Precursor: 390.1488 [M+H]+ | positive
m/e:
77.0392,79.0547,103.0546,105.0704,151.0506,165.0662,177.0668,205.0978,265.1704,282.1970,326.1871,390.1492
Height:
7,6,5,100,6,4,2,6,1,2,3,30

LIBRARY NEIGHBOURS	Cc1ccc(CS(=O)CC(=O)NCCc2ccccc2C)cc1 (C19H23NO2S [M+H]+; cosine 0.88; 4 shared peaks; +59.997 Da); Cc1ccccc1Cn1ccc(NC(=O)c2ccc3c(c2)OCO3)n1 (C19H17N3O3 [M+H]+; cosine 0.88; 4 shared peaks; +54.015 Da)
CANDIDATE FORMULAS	C19H23N3O4S (+1.5 ppm), C16H22ClF2N5O2 (-3.8 ppm), C18H26F2NO2PS (+6.5 ppm), C12H28N3O7PS (+7.6 ppm), C14H21F2N7O2S (-7.8 ppm); 111 CHNOPSFCl formulas within 10 ppm
FORMULA	C19H23N3O4S
SMILES	Cc1ccccc1CS(=O)(=O)NC1CCN(c2ccc(C(=O)O)cn2)CC1
INSTRUMENT	Bruker timsTOF Pro 2
COLLISION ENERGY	20/40/60 eV combined
CCS	188.3
